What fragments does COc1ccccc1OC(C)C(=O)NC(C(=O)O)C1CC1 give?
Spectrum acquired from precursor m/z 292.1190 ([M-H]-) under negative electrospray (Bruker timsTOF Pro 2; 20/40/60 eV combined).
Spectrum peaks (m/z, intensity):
above 30% of base peak: 108.022 [C6H4O2-] 123.045 [C7H7O2-] 292.119 [C15H18NO5-]
5-30%: 168.066 [C8H10NO3-]
below 5%: 114.056 [C5H8NO2-] 124.040 [C6H6NO2-] 124.076 [C7H10NO-] 176.108 [C11H14NO-] 220.098 [C12H14NO3-]
